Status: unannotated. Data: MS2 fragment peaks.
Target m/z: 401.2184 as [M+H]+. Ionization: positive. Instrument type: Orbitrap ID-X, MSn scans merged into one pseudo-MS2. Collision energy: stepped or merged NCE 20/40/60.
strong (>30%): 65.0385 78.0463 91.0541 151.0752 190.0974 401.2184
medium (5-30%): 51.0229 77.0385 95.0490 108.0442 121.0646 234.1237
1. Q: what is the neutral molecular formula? C21H28N4O4
2. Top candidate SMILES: COc1cc(CNC(=O)CC2CCN(c3ccnc(OC)n3)CC2)cc(OC)c1
3. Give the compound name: N-[(3,5-DIMETHOXYPHENYL)METHYL]-2-[1-(2-METHOXYPYRIMIDIN-4-YL)PIPERIDIN-4-YL]ACETAMIDE
